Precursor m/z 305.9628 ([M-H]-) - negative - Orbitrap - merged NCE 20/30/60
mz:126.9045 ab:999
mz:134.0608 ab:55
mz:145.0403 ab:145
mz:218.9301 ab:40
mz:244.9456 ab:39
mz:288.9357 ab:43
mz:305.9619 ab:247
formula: C9H10INO3
fragments: 288.9357 C9H6IO3-; 244.9456 C8H6IO-; 218.9301 C6H4IO-; 134.0608 C8H8NO-; 126.9045 I-
diagnostic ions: 126.9045 = iodide
rdbe: 5
class: Carboxylic acids and derivatives / Amino acids, peptides, and analogues
np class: Amino acids and Peptides > Small peptides > Aminoacids
smiles: NC(Cc1ccc(O)c(I)c1)C(=O)O
name: 3-Iodo-L-tyrosine
main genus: Homo
